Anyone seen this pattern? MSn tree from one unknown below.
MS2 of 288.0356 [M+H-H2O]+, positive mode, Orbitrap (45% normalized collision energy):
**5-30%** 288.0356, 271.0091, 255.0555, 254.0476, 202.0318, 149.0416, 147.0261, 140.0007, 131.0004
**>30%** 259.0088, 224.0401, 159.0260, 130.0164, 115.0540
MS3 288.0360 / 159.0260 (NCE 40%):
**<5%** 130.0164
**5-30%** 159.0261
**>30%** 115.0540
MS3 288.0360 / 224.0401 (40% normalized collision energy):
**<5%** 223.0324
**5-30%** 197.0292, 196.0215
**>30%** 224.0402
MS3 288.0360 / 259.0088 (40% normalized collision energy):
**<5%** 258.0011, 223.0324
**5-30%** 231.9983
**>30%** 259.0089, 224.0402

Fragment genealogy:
C14H11ClN3S+, minus C4H4ClN3 gives C10H7S+
C14H11ClN3S+, minus CH3N gives C13H8ClN2S+
Question: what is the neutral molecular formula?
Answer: C14H12ClN3OS
Question: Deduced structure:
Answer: OC(CNc1ncc(Cl)cn1)c1csc2ccccc12
